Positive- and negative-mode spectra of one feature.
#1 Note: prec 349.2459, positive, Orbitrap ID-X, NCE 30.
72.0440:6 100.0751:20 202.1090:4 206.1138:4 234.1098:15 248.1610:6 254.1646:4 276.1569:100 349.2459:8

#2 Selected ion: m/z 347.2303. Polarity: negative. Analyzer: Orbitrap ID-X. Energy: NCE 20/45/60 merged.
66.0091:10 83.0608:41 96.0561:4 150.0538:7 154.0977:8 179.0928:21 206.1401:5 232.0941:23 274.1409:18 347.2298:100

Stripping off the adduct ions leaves 348.2386 from 349.2459 as [M+H]+, 348.2376 from 347.2303 as [M-H]-.
formula: C16H28N8O
fragments: from the [M-H]- precursor, 274.1409 C12H16N7O-; 232.0941 C9H10N7O-; 206.1401 C10H16N5-; 154.0977 C7H12N3O-; 96.0561 C4H6N3-
smiles: CCN(CC)C(=O)CN(C#N)c1nc(NC(C)C)nc(NC(C)C)n1
name: 2-[[4,6-bis(isopropylamino)-1,3,5-triazin-2-yl](cyano)amino]-N,N-diethylacetamide
